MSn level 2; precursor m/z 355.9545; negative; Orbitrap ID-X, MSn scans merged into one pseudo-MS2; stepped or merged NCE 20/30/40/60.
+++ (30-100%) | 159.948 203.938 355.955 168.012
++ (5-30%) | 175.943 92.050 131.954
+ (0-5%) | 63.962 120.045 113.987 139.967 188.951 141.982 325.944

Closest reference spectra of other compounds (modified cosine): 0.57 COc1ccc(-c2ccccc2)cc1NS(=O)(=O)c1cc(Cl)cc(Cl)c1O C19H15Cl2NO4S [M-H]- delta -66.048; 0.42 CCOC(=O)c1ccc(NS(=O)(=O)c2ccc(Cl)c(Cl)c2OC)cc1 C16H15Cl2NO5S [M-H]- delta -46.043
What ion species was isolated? [M-H]-
So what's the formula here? C14H9Cl2NO4S
Peak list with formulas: 168.012 C7H6NO2S-, 92.050 C6H6N-
Proper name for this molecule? Dotinurad
Proposed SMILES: Clc1cc(C(=O)N2CS(=O)(=O)c3ccccc32)cc(Cl)c1O
